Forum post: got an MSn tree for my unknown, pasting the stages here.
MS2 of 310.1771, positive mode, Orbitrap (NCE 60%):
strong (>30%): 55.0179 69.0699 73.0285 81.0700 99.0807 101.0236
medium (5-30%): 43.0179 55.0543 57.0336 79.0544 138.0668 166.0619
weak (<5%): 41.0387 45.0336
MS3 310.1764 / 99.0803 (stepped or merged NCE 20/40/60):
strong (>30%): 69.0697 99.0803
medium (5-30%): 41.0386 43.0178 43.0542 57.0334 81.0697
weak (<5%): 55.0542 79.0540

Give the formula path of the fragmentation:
C15H24N3O4+, minus C9H13N3O3 gives C6H11O+
Adduct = [M+H]+
Formula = C15H23N3O4
Smiles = CCOC(=O)CCC(=O)Nc1cnn(CC2CCOCC2)c1
